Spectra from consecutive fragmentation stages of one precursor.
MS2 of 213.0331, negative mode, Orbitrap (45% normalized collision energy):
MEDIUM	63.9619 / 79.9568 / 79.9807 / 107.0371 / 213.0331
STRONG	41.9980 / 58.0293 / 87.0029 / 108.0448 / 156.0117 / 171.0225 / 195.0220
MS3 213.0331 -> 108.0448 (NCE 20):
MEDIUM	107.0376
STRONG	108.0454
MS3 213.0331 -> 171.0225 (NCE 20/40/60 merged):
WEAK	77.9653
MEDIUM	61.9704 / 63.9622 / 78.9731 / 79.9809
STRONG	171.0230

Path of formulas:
C8H9N2O3S- -(C2H2O)-> C6H7N2O2S-
ADDUCT	[M-H]-
FORMULA	C8H10N2O3S
CLASS	Benzene and substituted derivatives / Benzenesulfonamides
NAME	sulfacetamide
SMILES	CC(=O)NS(=O)(=O)c1ccc(N)cc1
